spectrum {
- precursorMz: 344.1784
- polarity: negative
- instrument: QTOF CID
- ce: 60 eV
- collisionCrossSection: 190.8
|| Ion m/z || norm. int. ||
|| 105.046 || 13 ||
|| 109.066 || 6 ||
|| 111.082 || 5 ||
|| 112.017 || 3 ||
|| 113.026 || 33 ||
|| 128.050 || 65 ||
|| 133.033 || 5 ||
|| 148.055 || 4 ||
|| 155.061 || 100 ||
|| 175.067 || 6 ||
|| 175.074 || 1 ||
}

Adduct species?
[M-H]-
What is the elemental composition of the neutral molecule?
C19H24FN3O2
Major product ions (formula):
175.067 C10H8FN2-, 155.061 C10H7N2-, 109.066 C7H9O-
Give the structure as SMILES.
Cn1cc(-c2ccc(F)c(C(=O)NCC3(C)CCCCC3O)c2)cn1
